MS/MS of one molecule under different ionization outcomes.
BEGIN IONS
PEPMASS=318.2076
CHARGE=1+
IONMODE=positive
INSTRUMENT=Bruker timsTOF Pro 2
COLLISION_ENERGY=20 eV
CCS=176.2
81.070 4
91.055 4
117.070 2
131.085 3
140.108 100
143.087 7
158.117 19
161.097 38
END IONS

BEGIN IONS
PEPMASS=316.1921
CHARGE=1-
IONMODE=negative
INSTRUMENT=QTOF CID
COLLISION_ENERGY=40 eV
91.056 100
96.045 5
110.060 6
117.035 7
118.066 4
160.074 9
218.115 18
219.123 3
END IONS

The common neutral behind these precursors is 317.2003 from 318.2076 as [M+H]+; 317.1994 from 316.1921 as [M-H]-.
Q: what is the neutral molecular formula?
C19H27NO3
What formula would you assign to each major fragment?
from the [M-H]- precursor, 218.115 C13H16NO2-, 160.074 C10H10NO-, 117.035 C8H5O-, 110.060 C6H8NO-, 96.045 C5H6NO-
Structure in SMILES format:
O=C(CC1(O)CCCCC1)NC1(c2ccccc2)CCOCC1
